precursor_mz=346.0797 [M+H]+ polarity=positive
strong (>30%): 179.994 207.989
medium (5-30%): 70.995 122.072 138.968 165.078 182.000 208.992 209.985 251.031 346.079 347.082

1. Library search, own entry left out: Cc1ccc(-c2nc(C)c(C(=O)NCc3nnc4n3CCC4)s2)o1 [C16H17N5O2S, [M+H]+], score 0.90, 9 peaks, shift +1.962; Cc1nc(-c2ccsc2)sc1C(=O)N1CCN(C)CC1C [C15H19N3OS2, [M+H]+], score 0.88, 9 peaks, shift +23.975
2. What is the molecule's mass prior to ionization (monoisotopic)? 345.0718
3. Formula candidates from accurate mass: C10H19NO10S (-1.6 ppm), C15H15N5OS2 (+1.8 ppm), C11H20FNO6S2 (+2.4 ppm), C11H15N5O6S (-5.5 ppm); 92 CHNOPSFCl formulas within 10 ppm
4. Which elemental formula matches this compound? C15H15N5OS2
5. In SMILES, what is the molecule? Cc1nc(-c2ccsc2)sc1C(=O)NCCNc1ncccn1
6. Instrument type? Bruker timsTOF Pro 2
7. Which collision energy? 20/40/60 eV combined
8. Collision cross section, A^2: 183.1
